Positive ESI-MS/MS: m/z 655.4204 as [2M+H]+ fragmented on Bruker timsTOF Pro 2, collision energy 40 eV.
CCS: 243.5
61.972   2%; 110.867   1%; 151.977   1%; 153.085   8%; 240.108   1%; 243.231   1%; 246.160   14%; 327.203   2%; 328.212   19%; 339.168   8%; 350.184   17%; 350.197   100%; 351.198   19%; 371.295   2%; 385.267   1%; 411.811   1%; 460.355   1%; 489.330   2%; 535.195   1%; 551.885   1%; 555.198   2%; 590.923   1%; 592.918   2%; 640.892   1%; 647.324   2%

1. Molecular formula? C18H25N5O
2. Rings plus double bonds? 9
3. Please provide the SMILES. CNc1ccccc1C(=O)N1CCCN(Cc2cnn(C)c2)CC1
